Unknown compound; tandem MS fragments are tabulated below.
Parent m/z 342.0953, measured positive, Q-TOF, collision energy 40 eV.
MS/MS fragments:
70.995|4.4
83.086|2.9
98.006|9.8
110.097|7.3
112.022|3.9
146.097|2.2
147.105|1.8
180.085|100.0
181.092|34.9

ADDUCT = [M+H]+
PRECURSOR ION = C14H20N3O3S2+
FORMULA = C14H19N3O3S2
RDBE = 7
SMILES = Cc1nc(CS(=O)(=O)Cc2csc(C3CCCCC3)n2)no1
